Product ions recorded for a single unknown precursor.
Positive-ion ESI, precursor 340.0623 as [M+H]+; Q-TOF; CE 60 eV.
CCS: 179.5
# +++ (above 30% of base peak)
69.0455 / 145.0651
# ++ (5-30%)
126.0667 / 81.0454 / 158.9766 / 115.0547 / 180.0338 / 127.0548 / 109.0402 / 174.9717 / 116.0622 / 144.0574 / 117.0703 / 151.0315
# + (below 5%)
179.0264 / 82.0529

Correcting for [M+H]+, the parent compound comes out at 340.0623 - 1.0073 = 339.0550 Da.
Mass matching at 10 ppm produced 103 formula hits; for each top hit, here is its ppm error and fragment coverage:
C12H14N5O3PS -1.4 ppm, 67%
C9H12F2N5O5P +1.8 ppm, 67%
C15H15Cl2N3O2 +2.6 ppm, 67%
C14H15ClN3O3P +3.1 ppm, 67%
Equal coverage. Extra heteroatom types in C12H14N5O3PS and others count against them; C15H15Cl2N3O2 stands (+2.6 ppm, RDBE 9).
Proposed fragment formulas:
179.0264 C10H8ClO+, loss of C5H8ClN3O
174.9717 C7H5Cl2O+, loss of C8H11N3O
158.9766 C7H5Cl2+, loss of C8H11N3O2
151.0315 C9H8Cl+, loss of C6H8ClN3O2
145.0651 C10H9O+, loss of C5H7Cl2N3O
126.0667 C5H8N3O+, loss of C10H8Cl2O
109.0402 C5H5N2O+, loss of C10H11Cl2NO
81.0454 C4H5N2+, loss of C11H11Cl2NO2
69.0455 C3H5N2+, loss of C12H11Cl2NO2
Explained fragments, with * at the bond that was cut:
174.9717 *COc1c(*)ccc(Cl)c1Cl
126.0667 *NC(=O)Cn1ccnc1
109.0402 *C(=O)Cn1ccnc1
81.0454 *Cn1ccnc1
Record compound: N-(8,9-dichloro-2,3,4,5-tetrahydro-1-benzoxepin-5-yl)-2-(1H-imidazol-1-yl)acetamide [C15H15Cl2N3O2] N(C(=O)Cn1ccnc1)C1CCCOc2c1ccc(Cl)c2Cl
